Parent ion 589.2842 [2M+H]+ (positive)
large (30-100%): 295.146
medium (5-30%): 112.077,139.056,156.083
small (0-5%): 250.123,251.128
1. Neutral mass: 294.1380
2. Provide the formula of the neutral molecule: C15H19FN2O3
3. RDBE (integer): 7
4. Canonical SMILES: COc1cc(F)cc(CNC(=O)C2CC(C)CC(=O)N2)c1
5. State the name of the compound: (2S,4S)-N-[(3-fluoro-5-methoxyphenyl)methyl]-4-methyl-6-oxopiperidine-2-carboxamide
6. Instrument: Bruker timsTOF Pro 2
7. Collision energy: stepped 20/40/60 eV
8. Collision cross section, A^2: 225.0
